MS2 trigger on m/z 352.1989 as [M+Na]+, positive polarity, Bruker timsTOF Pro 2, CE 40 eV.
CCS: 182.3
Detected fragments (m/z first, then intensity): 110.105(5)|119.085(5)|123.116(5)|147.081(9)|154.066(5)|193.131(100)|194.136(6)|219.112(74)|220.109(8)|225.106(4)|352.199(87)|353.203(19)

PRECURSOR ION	C19H27N3NaO2+
FRAGMENTS	193.131 C9H18N2NaO+; 119.085 C9H11+
FORMULA	C19H27N3O2
RDBE	8
GROUPS	amide; urea; benzene ring; piperidine
SMILES	CC(NC(=O)NC1Cc2ccccc2C1)C(=O)N1CCCCC1C
